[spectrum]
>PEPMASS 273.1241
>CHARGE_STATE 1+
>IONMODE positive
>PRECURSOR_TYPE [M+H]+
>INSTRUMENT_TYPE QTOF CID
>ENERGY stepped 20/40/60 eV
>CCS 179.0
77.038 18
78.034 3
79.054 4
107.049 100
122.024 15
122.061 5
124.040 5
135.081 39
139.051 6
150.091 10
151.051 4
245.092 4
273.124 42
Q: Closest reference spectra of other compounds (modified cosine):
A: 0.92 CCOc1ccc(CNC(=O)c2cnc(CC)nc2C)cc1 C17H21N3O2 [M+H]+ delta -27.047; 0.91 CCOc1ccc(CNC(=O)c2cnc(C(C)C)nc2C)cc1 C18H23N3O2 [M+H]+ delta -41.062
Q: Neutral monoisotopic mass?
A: 272.1161
Q: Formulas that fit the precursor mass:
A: C8H22ClN4O2P (-0.2 ppm), C12H17FN2O4 (-1.5 ppm), C15H16N2O3 (+2.7 ppm), C12H23ClF2S (-3.2 ppm), C10H16F4N2O2 (+7.5 ppm); 27 CHNOPSFCl formulas within 10 ppm
Q: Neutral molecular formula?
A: C15H16N2O3
Q: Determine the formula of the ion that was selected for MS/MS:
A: C15H17N2O3+
Q: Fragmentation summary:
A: 150.091 C9H12NO+, 139.051 C6H7N2O2+, 135.081 C9H11O+, 124.040 C6H6NO2+, 122.061 C7H8NO+, 122.024 C6H4NO2+, 107.049 C7H7O+, 77.038 C6H5+
Q: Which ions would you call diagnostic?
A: 107.049 = hydroxybenzyl; 77.038 = phenyl
Q: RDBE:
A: 9
Q: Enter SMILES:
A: CCOc1ccc(CNC(=O)c2ccc(O)nc2)cc1
